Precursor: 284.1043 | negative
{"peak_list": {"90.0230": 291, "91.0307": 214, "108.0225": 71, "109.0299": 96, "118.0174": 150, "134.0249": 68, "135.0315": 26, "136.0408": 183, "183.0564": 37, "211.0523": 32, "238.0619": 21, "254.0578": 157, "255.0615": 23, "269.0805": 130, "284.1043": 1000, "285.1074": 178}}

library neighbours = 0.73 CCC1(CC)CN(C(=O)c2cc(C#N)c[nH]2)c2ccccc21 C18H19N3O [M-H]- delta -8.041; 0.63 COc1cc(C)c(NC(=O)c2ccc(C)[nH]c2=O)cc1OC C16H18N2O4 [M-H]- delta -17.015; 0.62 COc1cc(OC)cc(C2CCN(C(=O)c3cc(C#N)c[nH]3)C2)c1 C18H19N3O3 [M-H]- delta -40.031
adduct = [M-H]-
neutral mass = 285.1113
formula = C15H15N3O3
precursor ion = C15H14N3O3-
fragments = 254.0578 C13H8N3O3-; 91.0307 C5H3N2-; 90.0230 C5H2N2-
smiles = c1cc(OC)c(CNC(=O)c2cc(C#N)c[nH]2)cc1OC
instrument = Bruker timsTOF Pro 2
collision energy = 20/40/60 eV combined
ccs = 169.3
